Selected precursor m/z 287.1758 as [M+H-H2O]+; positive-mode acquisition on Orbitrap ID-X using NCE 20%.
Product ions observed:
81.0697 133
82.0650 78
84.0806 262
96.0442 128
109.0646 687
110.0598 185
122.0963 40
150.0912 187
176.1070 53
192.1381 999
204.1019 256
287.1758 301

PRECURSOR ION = C17H23N2O2+
FRAGMENTS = 192.1381 C12H18NO+, 109.0646 C7H9O+, 84.0806 C5H10N+
DIAGNOSTIC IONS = 84.0806 = tetrahydropyridinium (piperidine type)
FORMULA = C17H24N2O3
SMILES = C1CC(Oc2ccccn2)CCN1C(=O)CC(C)(O)C1CC1
